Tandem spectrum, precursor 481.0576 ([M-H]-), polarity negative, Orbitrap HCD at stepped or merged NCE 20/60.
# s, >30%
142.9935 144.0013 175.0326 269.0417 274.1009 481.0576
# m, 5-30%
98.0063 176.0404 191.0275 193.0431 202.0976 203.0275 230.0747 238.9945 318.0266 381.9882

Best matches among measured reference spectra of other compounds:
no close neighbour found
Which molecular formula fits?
C20H20ClFN4O3S2
Determine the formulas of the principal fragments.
98.0063 C4H4NS-
Q: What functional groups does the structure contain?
amide; aniline nitrogen; sulfonamide; benzene ring; pyrrolidine; thiazole; aryl fluoride
Tentative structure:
Cc1csc(-c2cc(S(=O)(=O)Nc3cc(F)ccc3Cl)cn2CC(=O)N2CCCC2)n1
